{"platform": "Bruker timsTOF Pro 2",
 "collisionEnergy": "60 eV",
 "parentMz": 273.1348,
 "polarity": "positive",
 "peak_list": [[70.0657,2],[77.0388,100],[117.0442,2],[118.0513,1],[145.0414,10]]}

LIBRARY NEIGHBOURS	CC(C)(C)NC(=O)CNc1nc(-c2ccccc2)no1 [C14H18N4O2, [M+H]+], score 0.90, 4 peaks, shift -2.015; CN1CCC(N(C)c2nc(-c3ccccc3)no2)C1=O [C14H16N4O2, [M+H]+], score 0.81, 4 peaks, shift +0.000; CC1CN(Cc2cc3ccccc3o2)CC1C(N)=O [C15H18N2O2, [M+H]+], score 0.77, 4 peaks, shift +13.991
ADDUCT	[M+H]+
FORMULA	C14H16N4O2
FRAGMENTS	145.0414 C8H5N2O+; 77.0388 C6H5+
GROUPS	amide, benzene ring
SMILES	CN(CC(=O)NC1CC1)c1nc(-c2ccccc2)no1
